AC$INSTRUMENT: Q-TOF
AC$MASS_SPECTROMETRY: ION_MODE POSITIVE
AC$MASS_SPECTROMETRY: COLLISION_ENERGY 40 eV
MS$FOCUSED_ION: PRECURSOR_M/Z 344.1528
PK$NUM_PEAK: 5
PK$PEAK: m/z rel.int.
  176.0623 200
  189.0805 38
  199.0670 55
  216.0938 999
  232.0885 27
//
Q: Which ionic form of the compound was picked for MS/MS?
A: [M+H]+
Q: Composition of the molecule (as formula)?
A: C17H18FN5O2
Q: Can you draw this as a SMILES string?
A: CCn1cc(OC2CN(c3ncnc4cccc(F)c34)CC2O)cn1
